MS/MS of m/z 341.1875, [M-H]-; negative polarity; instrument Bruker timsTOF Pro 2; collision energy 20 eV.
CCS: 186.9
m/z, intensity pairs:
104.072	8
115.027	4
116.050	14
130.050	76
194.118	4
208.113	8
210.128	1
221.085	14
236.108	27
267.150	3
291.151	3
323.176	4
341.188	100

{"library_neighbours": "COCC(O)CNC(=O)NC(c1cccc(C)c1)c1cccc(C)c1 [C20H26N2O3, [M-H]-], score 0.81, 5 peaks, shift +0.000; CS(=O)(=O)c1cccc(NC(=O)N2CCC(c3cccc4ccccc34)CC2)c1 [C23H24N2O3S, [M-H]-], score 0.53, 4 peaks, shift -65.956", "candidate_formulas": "C13H26N8OS (-0.7 ppm), C20H26N2O3 (+1.3 ppm), C14H31ClN2O5 (+7.7 ppm), C13H31N2O6P (+8.2 ppm), C17H30N2O3S (-8.6 ppm); 38 CHNOPSFCl formulas within 10 ppm", "formula": "C20H26N2O3", "precursor_ion": "C20H25N2O3-", "name": "1-[bis(2-methylphenyl)methyl]-3-[(2R)-2-hydroxy-3-methoxypropyl]urea", "smiles": "COCC(O)CNC(=O)NC(c1ccccc1C)c1ccccc1C"}
